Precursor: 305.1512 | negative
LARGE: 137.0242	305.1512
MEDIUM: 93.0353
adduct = [M-H]-
neutral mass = 306.1580
formula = C16H22N2O4
precursor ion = C16H21N2O4-
fragments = 137.0242 C7H5O3-; 93.0353 C6H5O-
groups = carboxylic acid; amide; tertiary amine; benzene ring; piperidine
smiles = CN1CCCCC1C(=O)NCCOc1ccc(C(=O)O)cc1
instrument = Bruker timsTOF Pro 2
collision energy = 20 eV
ccs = 172.3
